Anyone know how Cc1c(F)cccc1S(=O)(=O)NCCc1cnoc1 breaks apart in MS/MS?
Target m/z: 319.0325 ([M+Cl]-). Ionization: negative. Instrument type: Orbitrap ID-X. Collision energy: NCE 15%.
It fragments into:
strong [30-100%]	188.019 [C7H7FNO2S-] 283.056 [C12H12FN2O3S-]
medium [5-30%]	255.061 [C11H12FN2O2S-]
